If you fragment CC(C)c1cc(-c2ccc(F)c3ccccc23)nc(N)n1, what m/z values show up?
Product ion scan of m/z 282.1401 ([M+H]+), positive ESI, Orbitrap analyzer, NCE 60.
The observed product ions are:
266.1094	999	C16H13FN3+
267.1172	162	C16H14FN3+
282.1410	128	C17H17FN3+
238.0779	124	C14H9FN3+
225.0953	91
67.0289	66
171.0605	61
69.0696	49
121.0633	39	C6H7N3+
95.0602	39
250.0906	35	C16H11FN2+
213.0826	34
94.0649	34
70.0649	34
67.0540	32
239.0860	31	C14H10FN3+
136.0868	30	C7H10N3+
120.0555	27	C6H6N3+
224.0875	25
240.0935	25	C14H11FN3+
